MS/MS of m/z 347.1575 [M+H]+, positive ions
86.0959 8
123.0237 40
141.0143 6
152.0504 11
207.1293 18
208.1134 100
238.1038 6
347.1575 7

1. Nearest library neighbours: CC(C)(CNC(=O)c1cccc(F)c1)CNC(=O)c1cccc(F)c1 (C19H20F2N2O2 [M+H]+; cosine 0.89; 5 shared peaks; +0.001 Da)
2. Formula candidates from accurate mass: C12H20F2N8S (+0.7 ppm), C9H21F3N8OS (-2.6 ppm), C19H20F2N2O2 (+2.7 ppm), C11H24F2N4O4S (+4.6 ppm); 33 CHNOPSFCl formulas within 5 ppm
3. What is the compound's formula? C19H20F2N2O2
4. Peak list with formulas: 208.1134 C12H15FNO+, 207.1293 C12H16FN2+, 123.0237 C7H4FO+
5. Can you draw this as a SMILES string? CC(C)(CNC(=O)c1ccccc1F)CNC(=O)c1ccccc1F
6. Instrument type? Orbitrap ID-X
7. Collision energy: NCE 30
